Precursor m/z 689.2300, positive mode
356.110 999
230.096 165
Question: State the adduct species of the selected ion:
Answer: [2M+Na]+
Question: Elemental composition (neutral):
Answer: C18H20FNO2S
Question: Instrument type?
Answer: Bruker timsTOF Pro 2
Question: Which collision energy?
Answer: 40 eV
Question: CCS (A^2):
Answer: 261.2
